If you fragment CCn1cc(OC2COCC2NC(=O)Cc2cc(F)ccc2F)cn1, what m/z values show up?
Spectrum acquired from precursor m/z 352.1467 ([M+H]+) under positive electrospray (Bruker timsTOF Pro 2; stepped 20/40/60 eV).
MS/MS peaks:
[352.148|100  334.137|12  224.089|4  198.124|37  181.098|40  180.114|6  172.057|8  163.087|10  154.099|6  153.103|5  153.066|4  151.087|5  127.036|59  125.071|12  113.072|19  97.040|5]
Ion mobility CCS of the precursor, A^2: 173.1
